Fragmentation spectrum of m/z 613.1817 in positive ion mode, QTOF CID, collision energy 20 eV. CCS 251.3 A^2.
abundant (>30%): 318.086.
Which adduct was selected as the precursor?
[2M+Na]+
Molecular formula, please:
C16H13N3O3
Write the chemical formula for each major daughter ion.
318.086 C16H13N3NaO3+
